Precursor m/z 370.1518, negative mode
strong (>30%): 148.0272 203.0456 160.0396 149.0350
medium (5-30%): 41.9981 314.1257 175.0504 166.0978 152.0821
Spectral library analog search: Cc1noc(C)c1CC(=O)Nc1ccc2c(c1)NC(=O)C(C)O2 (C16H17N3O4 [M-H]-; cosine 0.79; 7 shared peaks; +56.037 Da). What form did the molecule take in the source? [M-H]-. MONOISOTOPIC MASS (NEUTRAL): 371.1594. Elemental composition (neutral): C18H21N5O4. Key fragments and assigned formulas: 314.1257 C15H16N5O3-, 203.0456 C10H7N2O3-, 175.0504 C9H7N2O2-, 166.0978 C8H12N3O-, 160.0396 C9H6NO2-, 149.0350 C7H5N2O2-, 41.9981 CNO-. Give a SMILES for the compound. o1nc(C)nc1C1CCN(C(=O)Nc2ccc3c(c2)NC(=O)C(C)O3)CC1. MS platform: Orbitrap ID-X. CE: NCE 45%.
